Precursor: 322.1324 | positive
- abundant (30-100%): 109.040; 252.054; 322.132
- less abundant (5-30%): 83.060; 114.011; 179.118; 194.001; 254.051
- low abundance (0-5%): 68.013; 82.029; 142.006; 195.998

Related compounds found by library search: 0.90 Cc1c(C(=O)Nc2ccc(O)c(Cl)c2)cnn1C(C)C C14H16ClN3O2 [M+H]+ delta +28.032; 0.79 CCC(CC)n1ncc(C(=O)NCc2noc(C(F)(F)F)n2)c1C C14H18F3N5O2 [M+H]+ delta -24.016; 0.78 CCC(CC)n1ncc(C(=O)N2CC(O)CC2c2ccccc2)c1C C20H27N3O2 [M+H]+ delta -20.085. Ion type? [M+H]+. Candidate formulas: C16H20ClN3O2 (+2.2 ppm), C8H18F3N5O5 (-2.7 ppm), C14H16F5N3 (-4.1 ppm); 46 CHNOPSFCl formulas within 10 ppm. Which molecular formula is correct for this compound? C16H20ClN3O2. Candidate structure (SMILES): C(C)C(CC)n1ncc(C(=O)Nc2c(O)cccc2Cl)c1C. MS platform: Bruker timsTOF Pro 2. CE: 20/40/60 eV combined. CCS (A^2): 175.2.
